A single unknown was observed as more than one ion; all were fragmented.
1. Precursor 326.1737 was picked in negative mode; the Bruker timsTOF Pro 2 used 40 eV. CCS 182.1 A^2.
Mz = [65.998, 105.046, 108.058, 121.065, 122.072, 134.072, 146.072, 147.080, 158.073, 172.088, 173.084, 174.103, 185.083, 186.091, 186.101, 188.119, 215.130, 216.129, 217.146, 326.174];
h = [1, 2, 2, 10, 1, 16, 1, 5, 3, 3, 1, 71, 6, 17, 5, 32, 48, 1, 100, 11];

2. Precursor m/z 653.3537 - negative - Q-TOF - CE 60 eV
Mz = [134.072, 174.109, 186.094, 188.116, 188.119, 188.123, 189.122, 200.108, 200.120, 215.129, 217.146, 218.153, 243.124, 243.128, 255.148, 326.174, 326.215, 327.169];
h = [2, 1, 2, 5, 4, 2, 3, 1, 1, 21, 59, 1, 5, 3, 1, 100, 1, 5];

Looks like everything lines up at 327.1810 from 326.1737 as [M-H]-; 327.1805 from 653.3537 as [2M-H]- neutral.
What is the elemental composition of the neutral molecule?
C16H21N7O
Exercise: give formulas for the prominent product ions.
from the [M-H]- precursor, 217.146 C12H17N4-; 215.130 C12H15N4-; 188.119 C11H14N3-; 174.103 C10H12N3-; 134.072 C7H8N3-
Proposed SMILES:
Cn1nncc1C(=O)N1CC(c2nc(C3CC3)n[nH]2)C(C2CC2)C1
